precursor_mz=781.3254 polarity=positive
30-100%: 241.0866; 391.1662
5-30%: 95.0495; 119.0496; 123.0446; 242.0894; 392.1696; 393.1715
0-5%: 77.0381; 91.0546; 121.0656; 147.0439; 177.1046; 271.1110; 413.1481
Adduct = [2M+H]+
Neutral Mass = 390.1580
Formula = C23H22N2O4
Fragments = 391.1662 C23H23N2O4+; 241.0866 C15H13O3+; 123.0446 C7H7O2+; 119.0496 C8H7O+; 95.0495 C6H7O+
Smiles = c1(NC(=O)c2ccccc2OCCOc2ccccc2)ccc(NC(C)=O)cc1
Name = N-(4-acetamidophenyl)-2-(2-phenoxyethoxy)benzamide
Instrument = Bruker timsTOF Pro 2
Collision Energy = 20/40/60 eV combined
Ccs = 267.8
